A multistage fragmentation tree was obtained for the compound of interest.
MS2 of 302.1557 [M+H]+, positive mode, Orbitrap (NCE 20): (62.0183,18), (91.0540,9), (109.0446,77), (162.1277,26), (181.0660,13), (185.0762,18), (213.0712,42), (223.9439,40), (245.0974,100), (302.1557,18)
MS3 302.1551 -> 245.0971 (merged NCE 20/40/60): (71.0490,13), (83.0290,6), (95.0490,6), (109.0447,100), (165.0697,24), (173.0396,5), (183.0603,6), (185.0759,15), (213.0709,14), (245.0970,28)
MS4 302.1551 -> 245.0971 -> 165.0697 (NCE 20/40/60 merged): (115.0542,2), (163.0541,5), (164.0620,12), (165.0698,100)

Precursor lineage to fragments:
C18H21FNO2+ -(C3H7N)-> C15H14FO2+ -(C2H5FO2)-> C13H9+
Formula	C18H20FNO2
Smiles	COc1cccc(CNC2CC2)c1OCc1ccccc1F
